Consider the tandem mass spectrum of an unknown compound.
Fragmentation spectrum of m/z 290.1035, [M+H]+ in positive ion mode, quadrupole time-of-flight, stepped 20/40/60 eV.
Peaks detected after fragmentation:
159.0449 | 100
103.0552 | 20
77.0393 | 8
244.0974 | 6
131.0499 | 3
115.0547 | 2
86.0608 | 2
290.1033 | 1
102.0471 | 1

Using [M+H]+, the arithmetic 290.1035 - 1.0073 gives 289.0962 Da for M.
My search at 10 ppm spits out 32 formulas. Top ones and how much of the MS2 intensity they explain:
C15H15NO5 +4.2 ppm, 100%
C13H12FN5O2 -4.4 ppm, 100%
C14H16N3O2P -6.2 ppm, 96%
C9H16N5O4P +7.7 ppm, 100%
C8H12FN7O4 +9.5 ppm, 100%
Rather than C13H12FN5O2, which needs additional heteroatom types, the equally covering C15H15NO5 is selected (+4.2 ppm, RDBE 9).
Assign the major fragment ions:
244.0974 C14H14NO3+, loss of formic acid (or H2O + CO) (CH2O2)
159.0449 C10H7O2+, loss of C5H9NO3
103.0552 C8H7+, loss of C7H9NO5
77.0393 C6H5+, loss of C9H11NO5; phenyl
Substructures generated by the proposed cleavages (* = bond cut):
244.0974 *C1COCCN1C(=O)c1oc2ccccc2c1C
159.0449 *C(=O)c1oc2ccccc2c1C
Best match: 4-(3-methyl-1-benzofuran-2-carbonyl)morpholine-3-carboxylic acid (C15H15NO5), SMILES c1(C(=O)N2CCOCC2C(=O)O)oc2ccccc2c1C
